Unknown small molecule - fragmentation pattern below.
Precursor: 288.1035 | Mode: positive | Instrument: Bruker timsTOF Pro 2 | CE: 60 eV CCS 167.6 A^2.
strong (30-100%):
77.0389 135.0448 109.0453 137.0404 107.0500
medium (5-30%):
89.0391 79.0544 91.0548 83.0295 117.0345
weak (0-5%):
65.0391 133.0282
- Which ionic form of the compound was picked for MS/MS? [M+H]+
- Monoisotopic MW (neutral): 287.0958
- formula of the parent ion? C16H15FNO3+
- Main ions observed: 137.0404 C8H6FO+, 109.0453 C7H6F+, 89.0391 C7H5+, 79.0544 C6H7+, 77.0389 C6H5+
- Interpret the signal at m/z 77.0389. C6H5+
- Which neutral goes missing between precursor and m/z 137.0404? C8H9NO2
- Do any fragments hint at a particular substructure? 109.0453 = fluorobenzyl; 77.0389 = phenyl
- Molecular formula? C16H14FNO3
- Total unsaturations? 10
- functional_groups: carboxylic acid, amide, benzene ring, aryl fluoride
- Structure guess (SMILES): Cc1ccc(F)c(C(=O)NCc2cccc(C(=O)O)c2)c1
